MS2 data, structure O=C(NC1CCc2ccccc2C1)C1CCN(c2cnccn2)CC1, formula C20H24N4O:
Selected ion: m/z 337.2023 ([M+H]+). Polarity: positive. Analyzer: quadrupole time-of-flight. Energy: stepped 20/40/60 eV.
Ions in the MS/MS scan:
(81.0453, 4) (82.0657, 4) (91.0550, 6) (108.0566, 19) (131.0862, 14) (134.0724, 5) (162.1036, 23) (172.0885, 2)
(190.0980, 25) (337.2024, 100)
Collision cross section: 181.4
